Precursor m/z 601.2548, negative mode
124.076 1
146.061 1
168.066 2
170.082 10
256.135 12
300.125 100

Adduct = [2M-H]-
Neutral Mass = 301.1314
Formula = C17H19NO4
Precursor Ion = C34H37N2O8-
Smiles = O=C(C1Cc2ccccc21)N1CC2COCCC2(C(=O)O)C1
Instrument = Bruker timsTOF Pro 2
Collision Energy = 40 eV
Ccs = 242.6
